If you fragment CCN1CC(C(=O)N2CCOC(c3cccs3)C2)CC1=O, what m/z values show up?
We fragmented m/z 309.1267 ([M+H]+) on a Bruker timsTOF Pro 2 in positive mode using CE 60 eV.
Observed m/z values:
big peaks (> 30 %): 84.0442 [C4H6NO+] / 97.0109 [C5H5S+] / 112.0770 [C6H10NO+] / 118.0666 / 125.0294 [C6H7NS+] / 138.0373 [C7H8NS+] | mid-size peaks (5–30 %): 77.0370 / 85.0098 [C4H5S+] / 86.0604 [C4H8NO+] / 91.0554 / 99.0446 [C5H7O2+] / 136.0217 [C7H6NS+]
CCS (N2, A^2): 171.0
